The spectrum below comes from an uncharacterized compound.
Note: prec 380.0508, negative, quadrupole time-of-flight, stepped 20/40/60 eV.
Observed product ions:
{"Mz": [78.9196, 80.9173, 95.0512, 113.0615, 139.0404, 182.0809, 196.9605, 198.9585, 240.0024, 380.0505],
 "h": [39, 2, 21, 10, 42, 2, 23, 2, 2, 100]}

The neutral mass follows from [M-H]- as 380.0508 + 1.0073 = 381.0581 Da.
Allowing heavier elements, C17H20BrNO4 fits at +1.3 ppm (RDBE 8).
Main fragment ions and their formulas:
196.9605 C8H6BrO-, loss of C9H13NO3
139.0404 C7H7O3-, loss of C10H12BrNO
113.0615 C6H9O2-, loss of C11H10BrNO2
95.0512 C6H7O-, loss of C11H12BrNO3
78.9196 Br-, loss of C17H19NO4; bromide
Possible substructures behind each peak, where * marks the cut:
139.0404 *C(=O)CC1(CC(=O)O)CC1
113.0615 *CC1(CC(=O)O)CC1
Formula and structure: C17H20BrNO4; O=C(O)CC1(CC(=O)N2CCOC(c3ccc(Br)cc3)C2)CC1
